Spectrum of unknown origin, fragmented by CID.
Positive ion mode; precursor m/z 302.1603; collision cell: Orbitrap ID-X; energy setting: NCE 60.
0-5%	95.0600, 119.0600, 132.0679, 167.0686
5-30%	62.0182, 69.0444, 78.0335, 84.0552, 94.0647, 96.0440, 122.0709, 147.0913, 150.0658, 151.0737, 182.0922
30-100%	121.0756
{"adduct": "[M+H]+", "precursor_ion": "C15H20N5O2+", "fragments": "150.0658 C7H8N3O+; 122.0709 C6H8N3+; 121.0756 C7H9N2+", "formula": "C15H19N5O2", "rdbe": "9", "groups": "methoxy, aniline nitrogen, pyridine, piperazine, pyrimidine", "smiles": "COCc1cc(=O)nc(N2CCN(c3ccccn3)CC2)[nH]1"}
